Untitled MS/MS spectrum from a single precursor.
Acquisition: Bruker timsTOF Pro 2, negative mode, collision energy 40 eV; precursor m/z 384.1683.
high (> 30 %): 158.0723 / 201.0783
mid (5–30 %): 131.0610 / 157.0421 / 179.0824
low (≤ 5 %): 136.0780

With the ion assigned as [M+HCOO]-, the free molecule has mass 384.1683 - 44.9982 = 339.1701.
33 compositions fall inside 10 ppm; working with C18H21N5O2 (+1.7 ppm; RDBE 11).
Assign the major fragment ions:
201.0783 C10H9N4O-, loss of C9H13NO3
179.0824 C9H11N2O2-, loss of C10H11N3O2
158.0723 C9H8N3-, loss of C10H14N2O4
136.0780 C8H10NO-, loss of C11H12N4O3
Bond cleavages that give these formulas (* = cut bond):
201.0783 *NC(=O)Nc1cnn(-c2ccccc2)c1
179.0824 *C(=O)NC12CCCCC1NC(=O)C2
158.0723 *Nc1cnn(-c2ccccc2)c1
136.0780 *C12CCCCC1NC(=O)C2
What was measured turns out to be O=C1CC2(NC(=O)Nc3cnn(-c4ccccc4)c3)CCCCC2N1, i.e. C18H21N5O2.
